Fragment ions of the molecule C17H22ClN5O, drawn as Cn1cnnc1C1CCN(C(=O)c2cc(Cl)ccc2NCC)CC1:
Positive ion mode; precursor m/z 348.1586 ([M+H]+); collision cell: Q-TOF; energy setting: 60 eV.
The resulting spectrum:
medium (5-30%): [82.0657 [C5H8N+], 128.0501 [C9H6N+], 129.0567 [C9H7N+], 140.0267 [C7H7ClN+], 150.1031 [C8H12N3+], 167.1297 [C8H15N4+]]
tall (30-100%): [164.0266 [C9H7ClN+]]
